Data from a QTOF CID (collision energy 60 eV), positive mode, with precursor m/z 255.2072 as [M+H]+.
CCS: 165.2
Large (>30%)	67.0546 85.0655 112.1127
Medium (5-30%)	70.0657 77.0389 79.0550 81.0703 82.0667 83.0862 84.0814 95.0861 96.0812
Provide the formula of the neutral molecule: C14H26N2O2. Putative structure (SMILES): CC1CCCN(C(=O)CC2CCCCO2)C1CN.
